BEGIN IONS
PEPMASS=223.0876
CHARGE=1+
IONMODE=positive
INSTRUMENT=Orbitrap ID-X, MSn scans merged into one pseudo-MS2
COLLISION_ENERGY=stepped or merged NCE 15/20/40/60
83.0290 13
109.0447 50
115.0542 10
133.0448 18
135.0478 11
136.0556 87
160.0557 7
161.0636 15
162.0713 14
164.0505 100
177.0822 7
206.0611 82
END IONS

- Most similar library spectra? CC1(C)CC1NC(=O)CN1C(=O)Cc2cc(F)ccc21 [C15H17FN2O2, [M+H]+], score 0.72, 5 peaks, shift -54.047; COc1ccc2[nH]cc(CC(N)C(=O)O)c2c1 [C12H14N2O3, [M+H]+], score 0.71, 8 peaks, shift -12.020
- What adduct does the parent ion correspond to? [M+H]+
- Formula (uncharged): C11H11FN2O2
- Which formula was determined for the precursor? C11H12FN2O2+
- Annotate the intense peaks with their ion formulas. 206.0611 C11H9FNO2+; 161.0636 C10H8FN+; 136.0556 C8H7FN+; 133.0448 C9H6F+; 109.0447 C7H6F+
- Diagnostic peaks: 109.0447 = fluorobenzyl
- IHD? 7
- Putative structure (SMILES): c12cc(F)ccc1c(CC(N)C(=O)O)c[nH]2
- Any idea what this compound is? 6-Fluoro-DL-tryptophan
